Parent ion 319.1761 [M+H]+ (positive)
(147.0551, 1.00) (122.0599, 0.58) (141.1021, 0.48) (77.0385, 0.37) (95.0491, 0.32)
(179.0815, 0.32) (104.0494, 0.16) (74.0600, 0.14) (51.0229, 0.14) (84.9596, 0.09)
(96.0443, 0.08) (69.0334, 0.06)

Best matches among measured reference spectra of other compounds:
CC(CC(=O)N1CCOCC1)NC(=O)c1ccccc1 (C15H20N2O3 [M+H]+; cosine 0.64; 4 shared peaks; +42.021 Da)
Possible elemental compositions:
C16H30O2S2 (+0.3 ppm), C13H26ClF3N2O (+0.8 ppm), C16H22N4O3 (-1.2 ppm), C10H23N8O2P (+2.1 ppm), C11H22F4N4O2 (+2.9 ppm); 15 CHNOPSFCl formulas within 5 ppm
Based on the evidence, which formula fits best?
C16H22N4O3
What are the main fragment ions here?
147.0551 C8H7N2O+, 141.1021 C7H13N2O+, 122.0599 C7H8NO+
Propose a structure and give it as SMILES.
COCCc1ccnc(NC(=O)N2CC(NC(=O)C3CC3)C2)c1
Instrument:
Orbitrap ID-X, MSn scans merged into one pseudo-MS2
Energy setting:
stepped or merged NCE 15/20/30/40/60
